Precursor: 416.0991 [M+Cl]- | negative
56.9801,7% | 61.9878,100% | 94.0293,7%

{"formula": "C18H18F3N3O3", "precursor_ion": "C18H18ClF3N3O3-", "groups": "amide, benzene ring, pyridine, morpholine, trifluoromethyl", "smiles": "O=C(NCc1ccc(OC(F)(F)F)cc1)c1cncc(N2CCOCC2)c1", "instrument": "Orbitrap ID-X", "collision_energy": "60% (normalized)"}
